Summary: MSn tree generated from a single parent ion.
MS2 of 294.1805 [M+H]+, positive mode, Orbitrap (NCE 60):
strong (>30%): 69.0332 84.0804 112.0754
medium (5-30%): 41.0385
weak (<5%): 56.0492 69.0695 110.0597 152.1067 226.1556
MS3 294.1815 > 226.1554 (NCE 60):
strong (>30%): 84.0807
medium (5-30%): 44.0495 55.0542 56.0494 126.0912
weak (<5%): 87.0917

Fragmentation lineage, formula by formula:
C15H24N3O3+ -(C4H4O)-> C11H20N3O2+
Question: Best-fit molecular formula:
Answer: C15H23N3O3
Question: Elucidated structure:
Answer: C1(C(=O)N2CCNC(=O)C2C)CCCN(C(=O)C2CC2)C1
